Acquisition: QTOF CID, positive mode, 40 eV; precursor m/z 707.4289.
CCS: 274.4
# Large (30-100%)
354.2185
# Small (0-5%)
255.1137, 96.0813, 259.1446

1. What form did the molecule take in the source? [2M+H]+
2. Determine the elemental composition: C21H27N3O2
3. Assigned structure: Cc1cc(C(=O)N2CCCC(C)C2)ccc1NC(=O)c1ccc(C)n1C
